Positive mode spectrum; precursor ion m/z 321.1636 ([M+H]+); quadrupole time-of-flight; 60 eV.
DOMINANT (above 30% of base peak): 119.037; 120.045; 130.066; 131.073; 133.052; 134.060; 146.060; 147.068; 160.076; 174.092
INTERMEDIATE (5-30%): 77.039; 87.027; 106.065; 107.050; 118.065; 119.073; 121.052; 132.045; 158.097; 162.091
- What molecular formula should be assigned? C17H24N2O2S
- What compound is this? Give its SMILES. COc1ccccc1N1CCCC(NC(=O)C2(SC)CC2)C1
- Give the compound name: N-[1-(2-methoxyphenyl)piperidin-3-yl]-1-(methylsulfanyl)cyclopropane-1-carboxamide
